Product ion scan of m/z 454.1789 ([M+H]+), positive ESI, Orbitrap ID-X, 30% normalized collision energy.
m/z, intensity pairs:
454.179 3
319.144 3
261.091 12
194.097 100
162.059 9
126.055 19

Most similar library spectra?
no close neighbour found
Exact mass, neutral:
453.1722
Top-ranked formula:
C24H27N3O4S
Which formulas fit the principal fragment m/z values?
261.091 C10H17N2O4S+, 194.097 C14H12N+, 162.059 C6H12NO2S+, 126.055 C6H8NO2+
Structure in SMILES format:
c1cccc2c1-c1ccc(N3CC(C(=O)NCCN4CCS(=O)(=O)CC4)CC3=O)cc1C2
